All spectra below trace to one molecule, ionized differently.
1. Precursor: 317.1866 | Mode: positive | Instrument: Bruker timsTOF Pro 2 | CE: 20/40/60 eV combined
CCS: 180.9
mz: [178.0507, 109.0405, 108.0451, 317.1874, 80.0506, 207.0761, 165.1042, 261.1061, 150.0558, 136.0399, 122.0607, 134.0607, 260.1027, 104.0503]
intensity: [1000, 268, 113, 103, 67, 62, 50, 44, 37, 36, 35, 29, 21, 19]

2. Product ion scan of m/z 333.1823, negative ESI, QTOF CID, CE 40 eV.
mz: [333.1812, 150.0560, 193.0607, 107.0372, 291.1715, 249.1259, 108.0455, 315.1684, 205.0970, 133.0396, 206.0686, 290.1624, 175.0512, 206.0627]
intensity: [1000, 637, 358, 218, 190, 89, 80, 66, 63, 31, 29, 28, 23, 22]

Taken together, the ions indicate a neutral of 334.1899 from 317.1866 as [M+H-H2O]+, 334.1896 from 333.1823 as [M-H]-.
formula: C18H26N2O4
fragments: from the [M+H-H2O]+ precursor, 207.0761 C10H11N2O3+, 178.0507 C9H8NO3+, 165.1042 C9H13N2O+, 108.0451 C6H6NO+, 80.0506 C5H6N+
smiles: CC(=O)Nc1ccc(O)c(C(=O)NCC(C)(C)C2(O)CCCC2)c1
